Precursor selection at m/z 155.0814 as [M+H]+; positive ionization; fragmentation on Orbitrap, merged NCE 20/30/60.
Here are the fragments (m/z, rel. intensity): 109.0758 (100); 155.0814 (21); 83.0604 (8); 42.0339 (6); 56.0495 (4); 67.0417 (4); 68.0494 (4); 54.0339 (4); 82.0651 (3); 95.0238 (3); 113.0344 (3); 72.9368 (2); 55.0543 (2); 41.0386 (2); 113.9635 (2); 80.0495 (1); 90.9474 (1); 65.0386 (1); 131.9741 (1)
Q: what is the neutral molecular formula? C7H10N2O2. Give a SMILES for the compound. Cc1cnn(C(C)C(=O)O)c1. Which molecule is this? 2-(4-methyl-1H-pyrazol-1-yl)propanoic acid.
